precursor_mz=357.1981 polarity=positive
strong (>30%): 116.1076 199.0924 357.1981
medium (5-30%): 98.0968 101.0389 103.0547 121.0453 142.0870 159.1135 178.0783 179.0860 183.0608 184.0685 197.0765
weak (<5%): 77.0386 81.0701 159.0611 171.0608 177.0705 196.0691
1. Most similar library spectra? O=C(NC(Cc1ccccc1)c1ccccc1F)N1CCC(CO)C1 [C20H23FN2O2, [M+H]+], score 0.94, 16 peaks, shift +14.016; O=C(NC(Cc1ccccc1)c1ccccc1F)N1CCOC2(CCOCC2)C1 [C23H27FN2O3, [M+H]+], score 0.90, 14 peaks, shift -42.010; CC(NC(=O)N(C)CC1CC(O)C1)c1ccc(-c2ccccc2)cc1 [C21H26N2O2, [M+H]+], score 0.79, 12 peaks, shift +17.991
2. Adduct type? [M+H]+
3. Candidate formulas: C21H25FN2O2 (+2.3 ppm), C19H30FO3P (-2.3 ppm), C11H26F2N8OS (-2.8 ppm); 48 CHNOPSFCl formulas within 10 ppm
4. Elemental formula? C21H25FN2O2
5. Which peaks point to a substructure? 77.0386 = phenyl
6. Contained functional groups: alcohol; urea; benzene ring; piperidine; aryl fluoride
7. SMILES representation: O=C(NC(Cc1ccccc1)c1ccccc1F)N1CCC(CO)CC1
8. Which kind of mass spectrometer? Bruker timsTOF Pro 2
9. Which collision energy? stepped 20/40/60 eV
10. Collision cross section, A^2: 183.9
